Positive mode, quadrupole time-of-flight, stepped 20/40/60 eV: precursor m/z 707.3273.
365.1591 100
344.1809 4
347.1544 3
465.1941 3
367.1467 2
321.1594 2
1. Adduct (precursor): [2M+Na]+
2. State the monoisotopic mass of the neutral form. 342.1692
3. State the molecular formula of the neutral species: C18H22N4O3
4. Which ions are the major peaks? 365.1591 C18H22N4NaO3+
5. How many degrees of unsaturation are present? 10
